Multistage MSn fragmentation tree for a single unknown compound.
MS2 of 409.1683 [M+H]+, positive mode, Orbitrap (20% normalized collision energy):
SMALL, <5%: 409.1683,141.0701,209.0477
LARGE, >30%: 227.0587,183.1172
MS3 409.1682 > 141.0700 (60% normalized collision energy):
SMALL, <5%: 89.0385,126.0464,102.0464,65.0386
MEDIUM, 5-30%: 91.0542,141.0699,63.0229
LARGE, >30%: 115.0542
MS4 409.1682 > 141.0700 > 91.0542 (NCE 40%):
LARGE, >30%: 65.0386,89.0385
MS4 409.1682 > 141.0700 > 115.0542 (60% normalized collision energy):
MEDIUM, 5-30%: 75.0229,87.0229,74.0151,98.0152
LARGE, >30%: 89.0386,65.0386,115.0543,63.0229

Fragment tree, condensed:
C24H26ClN2O2+ -(C13H17ClN2O2)-> C11H9+ -(C4H2)-> C7H7+
C24H26ClN2O2+ -(C13H17ClN2O2)-> C11H9+ -(C2H2)-> C9H7+
1. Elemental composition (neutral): C24H25ClN2O2
2. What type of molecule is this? Naphthalenes
3. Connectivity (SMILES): CC(C)(Cc1ccc2ccccc2c1)NCC(O)COc1cccc(Cl)c1C#N
